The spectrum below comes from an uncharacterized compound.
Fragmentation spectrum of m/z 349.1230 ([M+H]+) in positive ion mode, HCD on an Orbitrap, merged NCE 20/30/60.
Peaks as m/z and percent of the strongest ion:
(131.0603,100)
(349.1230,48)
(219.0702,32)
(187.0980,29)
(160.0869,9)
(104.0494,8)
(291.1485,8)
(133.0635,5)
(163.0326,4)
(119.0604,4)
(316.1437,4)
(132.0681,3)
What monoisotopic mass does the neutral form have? 348.1157. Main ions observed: 219.0702 C10H11N4S+; 187.0980 C10H11N4+; 131.0603 C8H7N2+. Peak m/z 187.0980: C10H11N4+. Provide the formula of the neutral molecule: C18H16N6S. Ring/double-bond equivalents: 14. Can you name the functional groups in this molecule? thioether; benzene ring; imidazole. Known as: 1H-benzimidazol-2-ylmethyl 9-ethyl-9H-[1,2,4]triazolo[4,3-a]benzimidazol-3-yl sulfide. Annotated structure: CCn1c2ccccc2n2c(SCc3nc4ccccc4[nH]3)nnc12.
